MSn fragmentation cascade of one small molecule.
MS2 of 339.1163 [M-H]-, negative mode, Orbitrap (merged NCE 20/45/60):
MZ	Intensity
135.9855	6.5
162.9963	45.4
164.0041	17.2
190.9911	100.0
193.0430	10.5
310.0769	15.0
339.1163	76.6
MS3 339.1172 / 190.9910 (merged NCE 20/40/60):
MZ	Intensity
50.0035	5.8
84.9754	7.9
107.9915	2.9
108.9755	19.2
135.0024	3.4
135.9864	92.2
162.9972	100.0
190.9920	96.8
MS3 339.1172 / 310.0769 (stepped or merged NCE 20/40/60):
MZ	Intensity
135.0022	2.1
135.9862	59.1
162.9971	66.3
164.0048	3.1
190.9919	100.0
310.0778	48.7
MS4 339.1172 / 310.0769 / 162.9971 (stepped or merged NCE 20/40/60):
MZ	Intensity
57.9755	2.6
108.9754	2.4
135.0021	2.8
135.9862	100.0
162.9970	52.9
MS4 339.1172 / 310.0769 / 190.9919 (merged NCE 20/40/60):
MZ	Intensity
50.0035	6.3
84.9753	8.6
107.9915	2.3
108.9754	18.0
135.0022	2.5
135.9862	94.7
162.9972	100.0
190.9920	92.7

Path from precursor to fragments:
C19H19N2O2S-, minus C11H16 gives C8H3N2O2S-
C19H19N2O2S-, minus C2H5 gives C17H14N2O2S-, minus C10H11O gives C7H3N2OS-
C19H19N2O2S-, minus C2H5 gives C17H14N2O2S-, minus C9H11 gives C8H3N2O2S-
Q: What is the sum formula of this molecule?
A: C19H20N2O2S
Q: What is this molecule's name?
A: N-(6-Ethoxy-benzothiazol-2-yl)-2-phenyl-butyramide
Q: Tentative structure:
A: CCOc1ccc2nc(NC(=O)C(CC)c3ccccc3)sc2c1
